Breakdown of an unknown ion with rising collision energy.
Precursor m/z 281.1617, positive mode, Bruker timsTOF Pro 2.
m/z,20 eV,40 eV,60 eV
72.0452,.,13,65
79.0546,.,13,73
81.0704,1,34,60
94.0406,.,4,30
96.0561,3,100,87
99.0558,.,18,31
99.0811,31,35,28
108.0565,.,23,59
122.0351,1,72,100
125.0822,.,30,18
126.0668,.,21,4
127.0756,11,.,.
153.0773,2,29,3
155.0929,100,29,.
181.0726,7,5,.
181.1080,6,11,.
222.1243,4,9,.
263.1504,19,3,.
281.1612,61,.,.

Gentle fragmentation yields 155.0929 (C6H11N4O+) as the main ion, while stronger fragmentation makes 122.0351 (C5H4N3O+) the main ion.
1. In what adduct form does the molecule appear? [M+H]+
2. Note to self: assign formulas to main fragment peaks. 263.1504 C13H19N4O2+, 181.1080 C8H13N4O+, 155.0929 C6H11N4O+, 153.0773 C6H9N4O+, 127.0756 C7H11O2+, 126.0668 C5H8N3O+, 125.0822 C5H9N4+, 122.0351 C5H4N3O+
3. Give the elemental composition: C13H20N4O3
4. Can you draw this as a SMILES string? O1CCCC(C(=O)Nc2cnn(CC(=O)NC)c2)C1C
